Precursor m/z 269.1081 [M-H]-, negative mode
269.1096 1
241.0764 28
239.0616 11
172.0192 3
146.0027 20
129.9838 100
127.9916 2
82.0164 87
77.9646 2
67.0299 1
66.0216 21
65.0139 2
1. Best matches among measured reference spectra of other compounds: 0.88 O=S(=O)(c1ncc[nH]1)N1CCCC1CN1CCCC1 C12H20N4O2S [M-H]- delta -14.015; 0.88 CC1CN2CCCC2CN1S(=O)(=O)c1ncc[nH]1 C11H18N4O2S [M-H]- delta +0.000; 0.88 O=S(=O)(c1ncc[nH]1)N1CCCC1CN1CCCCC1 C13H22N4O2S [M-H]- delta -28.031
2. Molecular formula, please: C11H18N4O2S
3. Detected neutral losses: C2H4 (ethylene) to 241.0764
4. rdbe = 5
5. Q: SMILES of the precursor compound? CC1CN(C2CC2)CCN1S(=O)(=O)c1ncc[nH]1
6. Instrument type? Bruker timsTOF Pro 2
7. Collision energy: 40 eV
8. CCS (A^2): 159.9
